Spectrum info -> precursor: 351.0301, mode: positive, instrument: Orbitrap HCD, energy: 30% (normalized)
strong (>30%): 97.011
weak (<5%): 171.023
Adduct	[M+H]+
Formula	C15H14N2O2S3
Groups	sulfonamide; pyridine; thiophene
Smiles	O=S(=O)(c1cccs1)N(Cc1ccsc1)Cc1ccccn1
